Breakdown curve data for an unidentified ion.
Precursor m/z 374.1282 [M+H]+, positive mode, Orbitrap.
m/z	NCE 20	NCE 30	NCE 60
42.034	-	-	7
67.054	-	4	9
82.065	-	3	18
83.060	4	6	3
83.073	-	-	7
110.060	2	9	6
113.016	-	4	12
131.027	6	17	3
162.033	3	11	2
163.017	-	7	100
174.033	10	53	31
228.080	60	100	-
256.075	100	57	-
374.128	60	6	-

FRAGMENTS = 256.075 C10H14N3O3S+, 228.080 C9H14N3O2S+, 174.033 C5H8N3O2S+, 162.033 C4H8N3O2S+, 82.065 C5H8N+
FORMULA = C17H19N5O3S
NAME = N-(3-cyanophenyl)-1-[(1-methyl-1H-imidazol-4-yl)sulfonyl]piperidine-4-carboxamide
SMILES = Cn1cnc(S(=O)(=O)N2CCC(C(=O)Nc3cccc(C#N)c3)CC2)c1
